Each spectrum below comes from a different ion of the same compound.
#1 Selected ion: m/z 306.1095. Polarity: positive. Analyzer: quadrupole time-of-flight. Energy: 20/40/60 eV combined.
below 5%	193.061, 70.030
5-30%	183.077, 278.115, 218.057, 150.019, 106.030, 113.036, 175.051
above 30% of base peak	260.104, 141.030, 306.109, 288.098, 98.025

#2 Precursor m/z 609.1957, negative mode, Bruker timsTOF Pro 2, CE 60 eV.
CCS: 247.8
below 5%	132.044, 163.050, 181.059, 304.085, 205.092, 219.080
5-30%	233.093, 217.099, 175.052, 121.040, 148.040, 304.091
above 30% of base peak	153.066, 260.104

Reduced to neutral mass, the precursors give 305.1022 from 306.1095 as [M+H]+, 305.1015 from 609.1957 as [2M-H]-.
Q: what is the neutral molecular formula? C14H15N3O5. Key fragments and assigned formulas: from the [M+H]+ precursor, 288.098 C14H14N3O4+; 260.104 C13H14N3O3+; 183.077 C8H11N2O3+; 141.030 C5H5N2O3+; 98.025 C4H4NO2+. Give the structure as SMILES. CC(C)N1C(=O)CC(NC(=O)c2ccc(C(=O)O)nc2)C1=O.
